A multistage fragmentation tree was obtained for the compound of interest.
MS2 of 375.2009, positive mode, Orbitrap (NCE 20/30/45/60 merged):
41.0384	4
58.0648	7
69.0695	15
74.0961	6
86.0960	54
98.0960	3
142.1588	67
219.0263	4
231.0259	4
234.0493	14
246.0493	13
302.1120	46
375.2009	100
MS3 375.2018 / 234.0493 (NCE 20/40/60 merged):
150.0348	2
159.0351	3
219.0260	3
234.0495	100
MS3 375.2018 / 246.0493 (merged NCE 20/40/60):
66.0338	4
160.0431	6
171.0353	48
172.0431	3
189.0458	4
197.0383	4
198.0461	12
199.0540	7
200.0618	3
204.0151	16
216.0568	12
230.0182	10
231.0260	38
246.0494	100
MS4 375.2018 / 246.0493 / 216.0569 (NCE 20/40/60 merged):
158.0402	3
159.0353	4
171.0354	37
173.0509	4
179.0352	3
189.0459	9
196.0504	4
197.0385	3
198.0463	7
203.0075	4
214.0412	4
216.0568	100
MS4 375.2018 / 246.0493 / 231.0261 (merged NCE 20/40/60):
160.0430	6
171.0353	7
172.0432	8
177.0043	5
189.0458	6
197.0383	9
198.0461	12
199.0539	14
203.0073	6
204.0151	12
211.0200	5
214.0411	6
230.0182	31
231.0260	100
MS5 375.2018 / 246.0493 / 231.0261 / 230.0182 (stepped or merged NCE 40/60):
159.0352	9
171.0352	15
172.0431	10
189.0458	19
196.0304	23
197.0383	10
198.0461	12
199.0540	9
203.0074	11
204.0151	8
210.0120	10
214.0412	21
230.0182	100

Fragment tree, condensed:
C20H28FN4S+, minus C9H19N gives C11H9FN3S+
C20H28FN4S+, minus C8H19N gives C12H9FN3S+, minus CH3 gives C11H6FN3S+, minus H gives C11H5FN3S+
ADDUCT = [M+H]+
FORMULA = C20H27FN4S
SMILES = CCN(CC)CCCC(C)Nc1c(C#N)c(SC)nc2ccc(F)cc12
